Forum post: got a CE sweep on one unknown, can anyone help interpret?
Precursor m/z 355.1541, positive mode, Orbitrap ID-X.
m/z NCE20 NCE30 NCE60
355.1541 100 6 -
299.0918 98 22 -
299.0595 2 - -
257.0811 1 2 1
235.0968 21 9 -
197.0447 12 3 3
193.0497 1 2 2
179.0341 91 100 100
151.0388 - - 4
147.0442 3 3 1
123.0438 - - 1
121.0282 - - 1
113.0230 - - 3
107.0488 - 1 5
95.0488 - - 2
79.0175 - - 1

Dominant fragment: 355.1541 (C21H23O5+) at low energy, 179.0341 (C9H7O4+) at high energy.
ADDUCT: [M+H]+
FORMULA: C21H22O5
NP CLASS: Shikimates and Phenylpropanoids / Flavonoids / Flavanones
SMILES: COc1cc(O)c(CC=C(C)C)c2c1C(=O)CC(c1ccc(O)cc1)O2
NAME: Isoxanthohumol(Sophora)
